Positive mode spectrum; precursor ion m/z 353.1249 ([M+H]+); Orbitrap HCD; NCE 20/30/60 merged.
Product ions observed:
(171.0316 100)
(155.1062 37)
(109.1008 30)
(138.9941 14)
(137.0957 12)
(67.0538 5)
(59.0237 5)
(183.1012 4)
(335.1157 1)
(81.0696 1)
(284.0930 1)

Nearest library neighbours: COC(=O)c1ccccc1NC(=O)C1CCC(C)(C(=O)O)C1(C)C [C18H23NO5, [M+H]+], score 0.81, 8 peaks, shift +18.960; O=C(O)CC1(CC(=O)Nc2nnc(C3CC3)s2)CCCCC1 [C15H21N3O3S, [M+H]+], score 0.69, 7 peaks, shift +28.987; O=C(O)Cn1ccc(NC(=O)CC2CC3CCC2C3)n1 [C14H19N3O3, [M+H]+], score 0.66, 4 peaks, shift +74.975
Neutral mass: 352.1190
Which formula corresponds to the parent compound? C17H21ClN2O4
Which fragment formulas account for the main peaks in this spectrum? 171.0316 C7H8ClN2O+; 155.1062 C9H15O2+; 109.1008 C8H13+
Suggested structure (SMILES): c1cccc(C(=O)NNC(=O)C2CCC(C)(C(=O)O)C2(C)C)c1Cl
State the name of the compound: 3-{[2-(2-chlorobenzoyl)hydrazino]carbonyl}-1,2,2-trimethylcyclopentanecarboxylic acid
